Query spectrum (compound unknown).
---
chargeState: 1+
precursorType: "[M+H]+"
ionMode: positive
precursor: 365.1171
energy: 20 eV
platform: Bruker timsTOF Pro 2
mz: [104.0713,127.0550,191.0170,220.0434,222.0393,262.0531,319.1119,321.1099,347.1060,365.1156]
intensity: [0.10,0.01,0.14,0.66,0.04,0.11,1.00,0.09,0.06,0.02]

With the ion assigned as [M+H]+, the free molecule has mass 365.1171 - 1.0073 = 364.1098.
Formula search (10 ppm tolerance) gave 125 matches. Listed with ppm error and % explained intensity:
C10H20N8O3S2 -0.4 ppm, 95%
C15H14F2N6O3 +0.8 ppm, 93%
C8H20ClF2N8O2P -1.4 ppm, 94%
C17H20N2O5S +1.5 ppm, 96%
Best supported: C17H20N2O5S, mass error +1.5 ppm, RDBE 9.
Annotated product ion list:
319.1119 C16H19N2O3S+, loss of formic acid (or H2O + CO) (CH2O2)
262.0531 C13H12NO3S+, loss of C4H9NO2
220.0434 C11H10NO2S+, loss of C6H11NO3
191.0170 C10H7O2S+, loss of C7H14N2O3
104.0713 C4H10NO2+, loss of C13H11NO3S
The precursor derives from 2-methyl-2-[3-(naphthalene-2-sulfonamido)propanamido]propanoic acid (C17H20N2O5S), SMILES CC(C)(NC(=O)CCNS(=O)(=O)c1ccc2ccccc2c1)C(=O)O.
Caveat: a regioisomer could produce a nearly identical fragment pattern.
